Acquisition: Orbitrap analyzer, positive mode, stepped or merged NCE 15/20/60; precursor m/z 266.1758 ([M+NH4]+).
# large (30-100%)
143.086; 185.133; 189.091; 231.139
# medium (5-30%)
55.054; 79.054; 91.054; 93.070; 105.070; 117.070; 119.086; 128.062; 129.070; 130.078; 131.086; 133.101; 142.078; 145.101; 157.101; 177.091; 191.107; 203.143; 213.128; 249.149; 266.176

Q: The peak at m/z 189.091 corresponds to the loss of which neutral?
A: C3H11NO
Q: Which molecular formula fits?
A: C15H20O3
Q: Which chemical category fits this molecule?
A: Terpene lactones
Q: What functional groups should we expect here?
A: lactone, epoxide
Q: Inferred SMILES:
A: C=C1C(=O)OC23C1CCC(C)C2CCC1(C)OC13
Q: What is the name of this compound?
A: Arteannuin B
